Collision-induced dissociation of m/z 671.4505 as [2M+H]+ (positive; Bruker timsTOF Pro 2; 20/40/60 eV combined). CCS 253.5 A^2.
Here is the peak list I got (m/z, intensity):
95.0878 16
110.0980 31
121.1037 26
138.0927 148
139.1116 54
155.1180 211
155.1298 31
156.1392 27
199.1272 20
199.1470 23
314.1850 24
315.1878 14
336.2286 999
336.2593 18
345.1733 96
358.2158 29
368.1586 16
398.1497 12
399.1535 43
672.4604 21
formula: C18H29N3O3
fragments: 336.2286 C18H30N3O3+, 155.1180 C8H15N2O+, 139.1116 C9H15O+, 138.0927 C8H12NO+, 110.0980 C7H12N+
groups: lactam, urea
name: 3-[1-(2-methylcyclopropyl)-5-oxopyrrolidin-3-yl]-1-{8-oxaspiro[4.5]decan-1-yl}urea
smiles: CC1CC1N1CC(NC(=O)NC2CCCC23CCOCC3)CC1=O
